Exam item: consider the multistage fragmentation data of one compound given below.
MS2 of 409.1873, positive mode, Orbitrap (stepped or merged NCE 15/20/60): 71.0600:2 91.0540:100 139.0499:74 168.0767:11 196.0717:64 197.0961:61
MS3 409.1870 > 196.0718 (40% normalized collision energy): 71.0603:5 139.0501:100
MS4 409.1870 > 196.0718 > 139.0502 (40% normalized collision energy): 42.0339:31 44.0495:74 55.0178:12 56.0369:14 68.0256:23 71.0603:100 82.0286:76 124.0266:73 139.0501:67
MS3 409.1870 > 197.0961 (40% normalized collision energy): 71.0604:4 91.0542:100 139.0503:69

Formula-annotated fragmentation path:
C22H25N4O4+ -(C14H15NO)-> C8H10N3O3+ -(C2H3NO)-> C6H7N2O2+
C22H25N4O4+ -(C8H12N4O3)-> C14H13O+
adduct	[M+H]+
formula	C22H24N4O4
smiles	COc1nn(C)cc1C(=O)NCC(=O)NCc1ccc(OCc2ccccc2)cc1
